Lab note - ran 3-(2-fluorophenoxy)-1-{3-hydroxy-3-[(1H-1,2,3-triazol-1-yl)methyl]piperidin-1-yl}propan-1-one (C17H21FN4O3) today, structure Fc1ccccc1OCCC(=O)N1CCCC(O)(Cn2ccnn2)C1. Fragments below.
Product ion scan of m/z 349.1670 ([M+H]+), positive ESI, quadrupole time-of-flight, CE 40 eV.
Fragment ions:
[77.0396,3]; [80.0508,4]; [84.0814,6]; [85.0654,9]; [95.0294,3]
[96.0811,100]; [97.0452,6]; [97.0655,4]; [112.0767,2]; [114.0919,12]
[125.0401,23]; [138.0923,4]; [167.0512,3]; [168.1039,3]; [183.1254,4]
[209.1290,3]
